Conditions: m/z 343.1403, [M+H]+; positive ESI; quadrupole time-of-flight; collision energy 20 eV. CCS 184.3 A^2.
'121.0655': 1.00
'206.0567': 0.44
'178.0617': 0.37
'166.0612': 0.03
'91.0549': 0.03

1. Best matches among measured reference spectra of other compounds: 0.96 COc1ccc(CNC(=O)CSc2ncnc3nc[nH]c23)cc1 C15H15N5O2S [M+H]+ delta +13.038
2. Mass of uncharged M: 342.1328
3. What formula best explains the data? C17H18N4O4
4. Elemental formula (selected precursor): C17H19N4O4+
5. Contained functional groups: amide, methoxy, nitrile, benzene ring, pyrimidine
6. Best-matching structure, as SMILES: c1(CNC(=O)Cn2c(=O)c(C#N)c(C)n(C)c2=O)cccc(OC)c1
